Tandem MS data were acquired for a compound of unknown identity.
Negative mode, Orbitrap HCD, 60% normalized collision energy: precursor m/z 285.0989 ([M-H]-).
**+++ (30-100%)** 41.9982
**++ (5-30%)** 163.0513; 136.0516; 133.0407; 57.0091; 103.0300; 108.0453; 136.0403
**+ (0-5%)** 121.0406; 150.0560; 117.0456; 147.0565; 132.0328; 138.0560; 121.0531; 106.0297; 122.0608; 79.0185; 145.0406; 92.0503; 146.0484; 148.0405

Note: [M-H]- assumed; M = 285.0989 + 1.0073 = 286.1062 Da.
Tolerance 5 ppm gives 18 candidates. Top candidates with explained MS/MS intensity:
C14H14N4O3 -1.4 ppm, 100%
C9H15ClN8O +1.5 ppm, 100%
C8H15N8O2P +2.2 ppm, 100%
C7H20ClN6O2P -4.2 ppm, 69%
C8H20Cl2N6O -4.9 ppm, 68%
Rather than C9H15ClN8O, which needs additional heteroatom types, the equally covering C14H14N4O3 is selected (-1.4 ppm, RDBE 10).
Fragment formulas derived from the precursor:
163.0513 C8H7N2O2-, loss of C6H6N2O
136.0516 C6H6N3O-, loss of C8H7NO2
133.0407 C7H5N2O-, loss of C7H8N2O2
103.0300 C6H3N2-, loss of C8H10N2O3
41.9982 CNO-, loss of C13H13N3O2; cyanate
What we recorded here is Pyridoxal isonicotinoyl hydrazone, with formula C14H14N4O3 and SMILES Cc1ncc(CO)c(C=NNC(=O)c2ccncc2)c1O.
